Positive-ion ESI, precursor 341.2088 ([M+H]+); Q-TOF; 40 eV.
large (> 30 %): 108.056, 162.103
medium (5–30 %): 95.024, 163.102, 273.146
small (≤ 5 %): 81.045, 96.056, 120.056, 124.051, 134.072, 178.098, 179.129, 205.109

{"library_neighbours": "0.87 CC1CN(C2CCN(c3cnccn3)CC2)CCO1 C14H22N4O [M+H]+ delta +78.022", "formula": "C18H24N6O", "smiles": "C1CCCC1n1nccc1C(=O)NCC1CCCN1c1cccnn1", "name": "1-cyclopentyl-N-{[1-(pyridazin-3-yl)pyrrolidin-2-yl]methyl}-1H-pyrazole-5-carboxamide"}
